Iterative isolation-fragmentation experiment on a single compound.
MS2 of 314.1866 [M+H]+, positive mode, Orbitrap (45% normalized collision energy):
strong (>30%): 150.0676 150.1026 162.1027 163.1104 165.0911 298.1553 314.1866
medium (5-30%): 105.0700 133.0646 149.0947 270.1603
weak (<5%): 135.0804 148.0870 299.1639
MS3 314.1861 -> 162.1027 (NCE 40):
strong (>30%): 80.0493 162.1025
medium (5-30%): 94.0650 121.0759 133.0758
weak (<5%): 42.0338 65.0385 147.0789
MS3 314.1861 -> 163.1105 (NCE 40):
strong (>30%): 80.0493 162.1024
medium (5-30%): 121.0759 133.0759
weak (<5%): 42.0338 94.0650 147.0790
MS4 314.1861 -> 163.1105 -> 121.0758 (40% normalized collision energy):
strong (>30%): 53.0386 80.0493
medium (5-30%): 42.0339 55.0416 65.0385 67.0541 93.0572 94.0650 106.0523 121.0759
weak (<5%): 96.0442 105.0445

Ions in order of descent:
C18H24N3O2+ -(C9H12O2)-> C9H12N3+
C18H24N3O2+ -(C9H11O2)-> C9H13N3+ -(C2H4N)-> C7H9N2+
{"formula": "C18H23N3O2", "name": "N-[2-(3,4-dimethoxyphenyl)ethyl]-2-methyl-5H,6H,7H-cyclopenta[d]pyrimidin-4-amine", "smiles": "COc1ccc(CCNc2nc(C)nc3c2CCC3)cc1OC"}
